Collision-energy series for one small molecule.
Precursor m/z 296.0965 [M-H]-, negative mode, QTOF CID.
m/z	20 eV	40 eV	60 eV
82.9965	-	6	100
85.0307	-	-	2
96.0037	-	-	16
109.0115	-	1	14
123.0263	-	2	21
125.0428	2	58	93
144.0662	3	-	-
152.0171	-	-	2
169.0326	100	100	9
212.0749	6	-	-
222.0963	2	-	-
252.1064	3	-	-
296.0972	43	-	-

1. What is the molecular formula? C14H19NO4S
2. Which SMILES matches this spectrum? C(C)(Cc1cccs1)C(=O)N1CCOC(CC(=O)O)C1
3. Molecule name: 2-{4-[2-methyl-3-(thiophen-2-yl)propanoyl]morpholin-2-yl}acetic acid
